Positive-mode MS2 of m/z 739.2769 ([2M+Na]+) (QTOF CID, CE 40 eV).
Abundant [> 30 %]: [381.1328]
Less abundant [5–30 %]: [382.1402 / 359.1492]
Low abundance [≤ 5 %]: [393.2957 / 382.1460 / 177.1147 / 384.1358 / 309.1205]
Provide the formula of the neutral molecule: C21H18N4O2
Proposed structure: Cc1ccc(-c2cc(C(=O)Nc3cccc(-c4nccn4C)c3)on2)cc1
What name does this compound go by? N-[3-(1-methyl-1H-imidazol-2-yl)phenyl]-3-(4-methylphenyl)-1,2-oxazole-5-carboxamide
